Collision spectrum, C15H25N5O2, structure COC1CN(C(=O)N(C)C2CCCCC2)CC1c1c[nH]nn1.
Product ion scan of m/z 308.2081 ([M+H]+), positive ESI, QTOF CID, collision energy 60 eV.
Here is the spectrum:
strong (>30%): 83.0860 80.0501 96.0553 100.0403 94.0661 92.0491 81.0574
medium (5-30%): 82.0657 84.0953 97.0764 90.0348 96.0452 81.0701 92.0431 108.0570 83.0376 83.0618 94.0752 93.0571 96.0820
